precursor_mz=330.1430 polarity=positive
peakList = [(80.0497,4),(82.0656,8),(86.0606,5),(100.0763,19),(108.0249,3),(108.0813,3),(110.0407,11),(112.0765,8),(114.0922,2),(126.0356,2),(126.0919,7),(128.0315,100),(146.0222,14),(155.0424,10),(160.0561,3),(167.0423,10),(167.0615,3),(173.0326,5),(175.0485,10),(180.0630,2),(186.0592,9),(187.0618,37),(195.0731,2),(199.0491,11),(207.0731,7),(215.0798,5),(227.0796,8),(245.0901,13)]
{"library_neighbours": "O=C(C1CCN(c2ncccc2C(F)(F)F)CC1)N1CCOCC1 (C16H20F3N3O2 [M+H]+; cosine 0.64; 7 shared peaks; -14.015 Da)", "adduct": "[M+H]+", "candidate_formulas": "C12H28ClN3OS2 (-1.5 ppm), C15H18F3N3O2 (+1.9 ppm), C17H19N3O4 (-5.6 ppm); 48 CHNOPSFCl formulas within 10 ppm", "formula": "C15H18F3N3O2", "precursor_ion": "C15H19F3N3O2+", "diagnostic_ions": "100.0763 = methylene-morpholinium", "smiles": "CC(=O)N1CCOC2CCN(c3ncccc3C(F)(F)F)CC21", "instrument": "Bruker timsTOF Pro 2", "collision_energy": "60 eV", "ccs": "162.2"}
